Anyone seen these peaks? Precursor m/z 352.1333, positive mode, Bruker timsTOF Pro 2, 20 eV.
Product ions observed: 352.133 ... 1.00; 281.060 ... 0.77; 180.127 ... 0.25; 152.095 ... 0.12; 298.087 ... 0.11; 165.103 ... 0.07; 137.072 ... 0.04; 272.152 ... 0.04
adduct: [M+H]+
neutral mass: 351.1253
precursor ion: C16H22N3O4S+
fragments: 298.087 C12H16N3O4S+; 281.060 C12H13N2O4S+
formula: C16H21N3O4S
rdbe: 8
groups: sulfonamide; benzene ring
name: N-(cyclopropylmethyl)-2-{[5-(propan-2-yl)-1,3,4-oxadiazol-2-yl]methoxy}benzene-1-sulfonamide
smiles: CC(C)c1nnc(COc2ccccc2S(=O)(=O)NCC2CC2)o1
